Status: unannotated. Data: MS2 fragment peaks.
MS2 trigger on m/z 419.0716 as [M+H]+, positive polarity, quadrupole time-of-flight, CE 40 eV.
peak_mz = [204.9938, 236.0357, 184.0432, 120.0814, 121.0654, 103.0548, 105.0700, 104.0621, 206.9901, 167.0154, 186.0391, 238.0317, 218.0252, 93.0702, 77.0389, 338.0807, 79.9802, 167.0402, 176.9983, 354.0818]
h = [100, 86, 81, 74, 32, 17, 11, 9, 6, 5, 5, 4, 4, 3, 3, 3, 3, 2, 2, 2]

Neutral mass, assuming [M+H]+: 419.0716 - 1.0073 = 418.0643 Da.
Accurate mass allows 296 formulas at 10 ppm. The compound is C17H17F3N2O3S2 (+2.5 ppm, 9 rings plus double bonds).
Peak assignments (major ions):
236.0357 C9H9F3NOS+, loss of C8H9NO2S
204.9938 C8H4F3OS+, loss of C9H14N2O2S
184.0432 C8H10NO2S+, loss of C9H8F3NOS
167.0154 C8H7O2S+, loss of C9H11F3N2OS
105.0700 C8H9+, loss of C9H9F3N2O3S2
104.0621 C8H8+, loss of C9H10F3N2O3S2
103.0548 C8H7+, loss of C9H11F3N2O3S2
Fragment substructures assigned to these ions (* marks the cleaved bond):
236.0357 *N(C)C(=O)c1ccc(SC(F)(F)F)cc1
204.9938 *C(=O)c1ccc(SC(F)(F)F)cc1
184.0432 *C(C)c1ccc(S(N)(=O)=O)cc1
167.0154 *C(C)c1ccc(S(*)(=O)=O)cc1
It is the C17H17F3N2O3S2 compound drawn as CC(c1ccc(S(N)(=O)=O)cc1)N(C)C(=O)c1ccc(SC(F)(F)F)cc1.
